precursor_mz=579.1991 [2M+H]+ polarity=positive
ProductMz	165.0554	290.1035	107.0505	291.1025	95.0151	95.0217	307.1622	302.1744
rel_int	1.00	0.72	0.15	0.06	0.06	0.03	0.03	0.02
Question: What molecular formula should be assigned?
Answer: C15H15NO5
Question: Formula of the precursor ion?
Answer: C30H31N2O10+
Question: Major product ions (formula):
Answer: 290.1035 C15H16NO5+; 165.0554 C9H9O3+; 107.0505 C7H7O+
Question: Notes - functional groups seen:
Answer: carboxylic acid, amide, benzene ring, furan
Question: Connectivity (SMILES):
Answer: CN(Cc1ccc(OCC(=O)O)cc1)C(=O)c1ccoc1
Question: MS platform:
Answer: Bruker timsTOF Pro 2
Question: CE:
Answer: stepped 20/40/60 eV
Question: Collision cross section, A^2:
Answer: 221.5
